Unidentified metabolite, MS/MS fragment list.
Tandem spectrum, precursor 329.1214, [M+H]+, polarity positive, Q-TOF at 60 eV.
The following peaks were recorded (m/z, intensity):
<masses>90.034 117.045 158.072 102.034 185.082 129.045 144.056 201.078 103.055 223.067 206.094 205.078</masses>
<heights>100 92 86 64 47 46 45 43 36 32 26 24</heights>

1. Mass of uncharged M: 328.1136
2. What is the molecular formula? C17H14F2N4O
3. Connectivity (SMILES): Cc1nc(-c2cccc(NC(=O)C(F)(F)c3ccccc3)c2)n[nH]1
